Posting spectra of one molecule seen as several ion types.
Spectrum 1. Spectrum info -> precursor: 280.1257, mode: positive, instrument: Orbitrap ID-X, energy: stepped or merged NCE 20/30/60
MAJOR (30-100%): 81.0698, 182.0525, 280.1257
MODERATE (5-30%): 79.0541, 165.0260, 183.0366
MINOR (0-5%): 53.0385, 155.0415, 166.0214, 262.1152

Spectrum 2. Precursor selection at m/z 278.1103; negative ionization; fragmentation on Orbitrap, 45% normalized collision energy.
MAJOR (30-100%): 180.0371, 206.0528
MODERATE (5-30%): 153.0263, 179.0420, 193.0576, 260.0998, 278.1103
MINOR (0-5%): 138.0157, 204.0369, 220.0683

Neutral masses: 279.1184 from 280.1257 as [M+H]+; 279.1176 from 278.1103 as [M-H]-.
Q: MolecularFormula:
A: C14H15F2N3O
Q: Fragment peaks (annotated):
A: from the [M+H]+ precursor, 182.0525 C8H6F2N3+, 165.0260 C8H3F2N2+, 81.0698 C6H9+, 79.0541 C6H7+, 53.0385 C4H5+
Q: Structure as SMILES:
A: OC1CCC(Nc2cnc3cc(F)c(F)cc3n2)CC1
